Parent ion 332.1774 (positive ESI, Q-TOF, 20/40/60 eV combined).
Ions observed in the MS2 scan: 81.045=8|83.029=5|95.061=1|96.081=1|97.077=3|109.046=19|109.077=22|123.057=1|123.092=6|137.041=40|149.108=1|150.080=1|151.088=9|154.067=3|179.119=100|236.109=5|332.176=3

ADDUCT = [M+H]+
FORMULA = C18H22FN3O2
FRAGMENTS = 236.109 C13H15FNO2+, 137.041 C8H6FO+, 123.092 C7H11N2+, 109.046 C7H6F+, 81.045 C4H5N2+
DIAGNOSTIC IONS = 109.046 = fluorobenzyl
GROUPS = amide; benzene ring; pyrazole; aryl fluoride
SMILES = CCn1cc(C2OCCCC2NC(=O)c2cccc(C)c2F)cn1
